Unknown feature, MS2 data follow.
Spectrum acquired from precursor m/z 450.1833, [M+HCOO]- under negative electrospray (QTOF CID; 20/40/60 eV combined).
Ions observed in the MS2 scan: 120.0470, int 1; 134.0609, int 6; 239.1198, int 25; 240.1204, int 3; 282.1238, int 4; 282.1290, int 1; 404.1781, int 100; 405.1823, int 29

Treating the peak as [M+HCOO]- leaves a neutral of 450.1833 - 44.9982 = 405.1851 Da.
Mass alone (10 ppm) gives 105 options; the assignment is C24H24FN3O2, error -0.4 ppm, RDBE 14.
Given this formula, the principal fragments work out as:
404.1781 C24H23FN3O2-, loss of formic acid from the adduct (CH2O2)
282.1238 C16H16N3O2-, loss of C9H9FO2
134.0609 C8H8NO-, loss of C17H17FN2O3
Q: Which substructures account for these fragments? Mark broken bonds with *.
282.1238 *NC(=O)N(Cc1ccccc1)Cc1cccc(C(N)=O)c1
134.0609 *Cc1cccc(C(N)=O)c1
Output: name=3-{[benzyl({[2-(4-fluorophenyl)ethyl]carbamoyl})amino]methyl}benzamide; formula=C24H24FN3O2; smiles=NC(=O)c1cccc(CN(Cc2ccccc2)C(=O)NCCc2ccc(F)cc2)c1
